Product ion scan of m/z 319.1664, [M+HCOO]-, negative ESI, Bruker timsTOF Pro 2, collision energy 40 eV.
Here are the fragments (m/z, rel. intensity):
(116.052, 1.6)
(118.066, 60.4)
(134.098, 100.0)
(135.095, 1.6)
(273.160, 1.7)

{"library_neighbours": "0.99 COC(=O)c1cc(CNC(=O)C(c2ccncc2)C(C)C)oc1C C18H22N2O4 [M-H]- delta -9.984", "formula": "C16H22N2O2", "name": "3-methyl-N-{7-oxabicyclo[2.2.1]heptan-2-yl}-2-(pyridin-3-yl)butanamide", "smiles": "CC(C)C(C(=O)NC1CC2CCC1O2)c1cccnc1"}
